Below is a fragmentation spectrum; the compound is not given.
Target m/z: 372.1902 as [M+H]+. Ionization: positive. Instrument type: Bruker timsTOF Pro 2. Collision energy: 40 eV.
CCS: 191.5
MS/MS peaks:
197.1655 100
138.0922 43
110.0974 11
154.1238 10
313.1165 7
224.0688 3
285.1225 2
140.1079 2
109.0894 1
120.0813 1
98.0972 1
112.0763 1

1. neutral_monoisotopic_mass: 371.1821
2. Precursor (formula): C18H25F3N3O2+
3. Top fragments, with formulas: 197.1655 C11H21N2O+; 154.1238 C9H16NO+; 110.0974 C7H12N+
4. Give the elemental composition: C18H24F3N3O2
5. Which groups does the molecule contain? amide; tertiary amine; benzene ring; piperidine; aryl fluoride
6. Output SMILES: CCCNC(=O)C1CCN(C(C)C(=O)Nc2ccc(F)c(F)c2F)CC1
